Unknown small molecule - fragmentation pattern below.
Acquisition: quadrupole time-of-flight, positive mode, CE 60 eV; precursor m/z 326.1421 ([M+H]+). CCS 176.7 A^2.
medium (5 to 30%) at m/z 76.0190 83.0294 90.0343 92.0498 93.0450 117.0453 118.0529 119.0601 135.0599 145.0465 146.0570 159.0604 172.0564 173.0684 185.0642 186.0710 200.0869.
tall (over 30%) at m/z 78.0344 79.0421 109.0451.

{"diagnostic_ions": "109.0451 = fluorobenzyl", "formula": "C17H16FN5O", "rdbe": "12", "groups": "amide, benzene ring, pyridine, aryl fluoride", "smiles": "O=C(NCCCc1cccc(F)c1)c1cncc(-n2ccnn2)c1"}
